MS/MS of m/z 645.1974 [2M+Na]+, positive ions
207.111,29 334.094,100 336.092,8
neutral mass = 311.1037
formula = C14H18ClN3O3
instrument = Bruker timsTOF Pro 2
collision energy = 60 eV
ccs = 240.1
